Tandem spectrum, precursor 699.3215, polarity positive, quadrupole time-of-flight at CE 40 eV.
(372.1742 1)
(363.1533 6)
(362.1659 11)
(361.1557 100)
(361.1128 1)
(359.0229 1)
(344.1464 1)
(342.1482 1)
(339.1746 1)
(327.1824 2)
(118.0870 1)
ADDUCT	[2M+Na]+
NEUTRAL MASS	338.1664
FORMULA	C17H26N2O3S
FRAGMENTS	361.1557 C17H26N2NaO3S+
RDBE	6
SMILES	CCCC(=O)NC1CCCN(c2ccc(S(=O)(=O)CC)cc2)C1
